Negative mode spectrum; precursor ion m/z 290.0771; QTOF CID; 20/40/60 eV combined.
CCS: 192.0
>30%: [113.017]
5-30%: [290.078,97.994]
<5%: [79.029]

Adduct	[M-H]-
Formula	C14H14FN3OS
Smiles	Cc1cnc(NC(=O)NC2CCc3cc(F)ccc32)s1
